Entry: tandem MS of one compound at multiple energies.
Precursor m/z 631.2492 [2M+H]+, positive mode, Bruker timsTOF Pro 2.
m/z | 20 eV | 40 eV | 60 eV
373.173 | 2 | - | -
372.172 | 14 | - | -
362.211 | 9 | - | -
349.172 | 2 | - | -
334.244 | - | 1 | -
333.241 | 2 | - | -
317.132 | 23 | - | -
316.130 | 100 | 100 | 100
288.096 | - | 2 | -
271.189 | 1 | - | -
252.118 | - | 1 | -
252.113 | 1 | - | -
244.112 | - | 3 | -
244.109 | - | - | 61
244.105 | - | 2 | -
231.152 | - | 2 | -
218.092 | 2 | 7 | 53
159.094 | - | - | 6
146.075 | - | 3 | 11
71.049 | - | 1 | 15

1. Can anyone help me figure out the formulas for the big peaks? 316.130 C16H18N3O4+, 244.109 C13H14N3O2+, 218.092 C11H12N3O2+, 146.075 C10H10O+, 71.049 C4H7O+
2. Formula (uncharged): C16H17N3O4
3. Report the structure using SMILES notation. O=C1OCCCN1c1ccc(-c2noc(C3CCCO3)n2)cc1
